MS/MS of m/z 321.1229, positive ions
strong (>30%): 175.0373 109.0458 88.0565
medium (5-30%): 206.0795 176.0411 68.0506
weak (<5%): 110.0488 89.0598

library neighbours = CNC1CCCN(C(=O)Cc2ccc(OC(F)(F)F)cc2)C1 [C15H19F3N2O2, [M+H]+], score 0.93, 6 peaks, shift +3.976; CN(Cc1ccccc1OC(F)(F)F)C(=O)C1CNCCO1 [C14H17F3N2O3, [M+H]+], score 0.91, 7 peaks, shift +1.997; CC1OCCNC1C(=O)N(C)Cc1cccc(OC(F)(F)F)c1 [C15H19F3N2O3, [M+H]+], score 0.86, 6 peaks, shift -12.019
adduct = [M+H]+
formula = C14H16F4N2O2
fragments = 88.0565 C4H7FN+, 68.0506 C4H6N+
smiles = CN(Cc1ccccc1OC(F)(F)F)C(=O)C1CC(F)CN1
instrument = Bruker timsTOF Pro 2
collision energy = 40 eV
ccs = 163.4
